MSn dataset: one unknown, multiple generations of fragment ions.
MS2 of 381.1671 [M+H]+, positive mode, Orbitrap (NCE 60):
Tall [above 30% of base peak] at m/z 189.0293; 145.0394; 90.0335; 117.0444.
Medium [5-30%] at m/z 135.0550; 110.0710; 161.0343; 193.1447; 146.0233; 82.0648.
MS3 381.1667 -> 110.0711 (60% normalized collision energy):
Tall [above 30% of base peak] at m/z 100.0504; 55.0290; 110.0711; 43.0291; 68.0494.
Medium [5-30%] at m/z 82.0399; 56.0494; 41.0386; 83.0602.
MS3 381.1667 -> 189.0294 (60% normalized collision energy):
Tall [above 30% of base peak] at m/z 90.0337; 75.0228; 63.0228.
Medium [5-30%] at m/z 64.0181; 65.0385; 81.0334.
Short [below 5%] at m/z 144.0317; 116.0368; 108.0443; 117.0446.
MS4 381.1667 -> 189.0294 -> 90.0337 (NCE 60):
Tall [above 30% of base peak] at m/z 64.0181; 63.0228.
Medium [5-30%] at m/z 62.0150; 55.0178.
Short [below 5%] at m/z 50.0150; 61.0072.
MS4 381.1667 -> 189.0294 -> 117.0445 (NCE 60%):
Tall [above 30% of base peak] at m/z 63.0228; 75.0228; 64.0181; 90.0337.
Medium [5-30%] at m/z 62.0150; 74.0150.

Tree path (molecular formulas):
C19H21N6O3+ -(C14H13N3O3)-> C5H8N3+
C19H21N6O3+ -(C10H16N4)-> C9H5N2O3+ -(C3HNO3)-> C6H4N+
C19H21N6O3+ -(C10H16N4)-> C9H5N2O3+ -(C2O3)-> C7H5N2+
formula: C19H20N6O3
smiles: c1(C2CCN(C(=O)c3cccc(-c4noc(=O)[nH]4)c3)CC2)nnc2n1CCC2
